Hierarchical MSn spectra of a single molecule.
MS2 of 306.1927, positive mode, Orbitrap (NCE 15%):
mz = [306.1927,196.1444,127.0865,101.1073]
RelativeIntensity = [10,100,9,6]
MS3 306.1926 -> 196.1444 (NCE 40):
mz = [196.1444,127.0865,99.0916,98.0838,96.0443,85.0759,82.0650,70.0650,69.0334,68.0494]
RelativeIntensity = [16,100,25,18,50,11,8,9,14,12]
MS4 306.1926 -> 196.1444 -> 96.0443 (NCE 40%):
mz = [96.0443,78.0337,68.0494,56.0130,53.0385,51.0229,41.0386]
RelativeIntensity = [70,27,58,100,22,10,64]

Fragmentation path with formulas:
C15H24N5O2+ -(C5H6N2O)-> C10H18N3O+ -(C5H12N2)-> C5H6NO+
The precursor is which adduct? [M+H]+. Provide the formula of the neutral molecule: C15H23N5O2. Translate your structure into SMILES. Cc1ccc(OC2CCN(C(=O)N3CCN(C)CC3)C2)nn1.
